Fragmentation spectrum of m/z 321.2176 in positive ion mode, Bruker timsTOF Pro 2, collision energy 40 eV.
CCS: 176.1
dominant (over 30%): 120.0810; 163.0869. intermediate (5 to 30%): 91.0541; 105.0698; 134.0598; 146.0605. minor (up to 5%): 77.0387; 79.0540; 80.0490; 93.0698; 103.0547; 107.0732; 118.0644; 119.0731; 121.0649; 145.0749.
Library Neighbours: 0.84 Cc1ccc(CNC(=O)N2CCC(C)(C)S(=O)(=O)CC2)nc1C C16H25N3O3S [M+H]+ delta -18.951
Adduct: [M+H]+
Candidate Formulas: C18H28N2O3 (+1.0 ppm), C13H29ClN6O (+3.7 ppm), C18H28F4 (-7.5 ppm); 15 CHNOPSFCl formulas within 10 ppm
Formula: C18H28N2O3
Fragments: 163.0869 C9H11N2O+; 146.0605 C9H8NO+; 120.0810 C8H10N+
Smiles: CC(C)(C)NC(=O)NCc1cccc(COC2CCOCC2)c1
